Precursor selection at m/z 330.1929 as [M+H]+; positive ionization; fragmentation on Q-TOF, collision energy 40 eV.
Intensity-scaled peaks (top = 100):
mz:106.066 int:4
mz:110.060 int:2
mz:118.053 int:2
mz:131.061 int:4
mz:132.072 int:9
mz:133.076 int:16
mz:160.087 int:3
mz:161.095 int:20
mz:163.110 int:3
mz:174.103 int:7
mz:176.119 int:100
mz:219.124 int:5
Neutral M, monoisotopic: 329.1852
Assignment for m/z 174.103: C10H12N3+
What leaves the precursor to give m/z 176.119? C7H10N2O2
State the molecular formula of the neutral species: C17H23N5O2
Anyone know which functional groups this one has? amide, pyrrolidine
Structure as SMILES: N(C)(C)c1ccc(C2CCCN2C(=O)c2oc(CC)nc2C)nn1
